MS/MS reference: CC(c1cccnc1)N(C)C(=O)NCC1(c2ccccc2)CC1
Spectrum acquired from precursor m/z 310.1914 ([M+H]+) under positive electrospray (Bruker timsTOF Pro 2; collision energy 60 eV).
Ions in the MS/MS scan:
- strong (>30%): 80.0498 106.0658
- medium (5-30%): 77.0390 78.0345 79.0543 91.0546 93.0575 103.0551 108.0811 121.0770 122.0838
CCS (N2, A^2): 169.8
